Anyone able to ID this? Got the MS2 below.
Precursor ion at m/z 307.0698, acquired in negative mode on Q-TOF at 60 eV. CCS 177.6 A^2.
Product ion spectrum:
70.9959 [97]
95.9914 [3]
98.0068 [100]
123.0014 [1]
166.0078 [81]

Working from [M-H]-: M = 307.0698 + 1.0073 = 308.0771 Da.
Elemental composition C13H16N4OS2 (+1.7 ppm, RDBE 8), picked from 67 formulas within 10 ppm.
Observed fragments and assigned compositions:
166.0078 C6H4N3OS-, loss of C7H11NS
98.0068 C4H4NS-, loss of C9H11N3OS
Which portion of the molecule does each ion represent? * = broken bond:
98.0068 *c1scnc1C
These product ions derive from Cc1ncsc1C(=O)Nc1nnc(CC2CCCC2)s1, molecular formula C13H16N4OS2.
